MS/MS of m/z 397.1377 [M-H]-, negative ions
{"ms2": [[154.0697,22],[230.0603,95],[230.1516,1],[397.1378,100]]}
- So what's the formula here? C17H26N4O3S2
- Major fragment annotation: 230.0603 C8H12N3O3S-, 154.0697 C8H12NS-
- Unsaturation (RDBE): 7
- Write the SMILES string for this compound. CC(C)(C)c1csc(CCNS(=O)(=O)c2cnn(C3CCOCC3)c2)n1
- MS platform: Bruker timsTOF Pro 2
- CE: 20 eV
- Collision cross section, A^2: 204.1
